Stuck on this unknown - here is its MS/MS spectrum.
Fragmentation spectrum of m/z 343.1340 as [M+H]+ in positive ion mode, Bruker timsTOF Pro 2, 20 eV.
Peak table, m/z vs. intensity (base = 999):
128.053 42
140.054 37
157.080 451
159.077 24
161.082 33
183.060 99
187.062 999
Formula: C16H18N6OS
Smiles: Cc1cnc(C(C)CNC(=O)Nc2ccc(-n3cccn3)nc2)s1
